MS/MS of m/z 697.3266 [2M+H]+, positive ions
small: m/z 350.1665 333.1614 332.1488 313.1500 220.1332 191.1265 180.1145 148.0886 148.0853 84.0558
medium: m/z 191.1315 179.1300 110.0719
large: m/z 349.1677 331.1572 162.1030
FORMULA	C17H21FN4O3
FRAGMENTS	220.1332 C13H18NO2+, 162.1030 C9H12N3+, 148.0853 C8H10N3+
GROUPS	amide, alcohol, benzene ring, aryl fluoride
SMILES	Cn1cnnc1C1CC(O)C(CNC(=O)COc2ccccc2F)C1
INSTRUMENT	Bruker timsTOF Pro 2
COLLISION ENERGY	60 eV
CCS	252.4
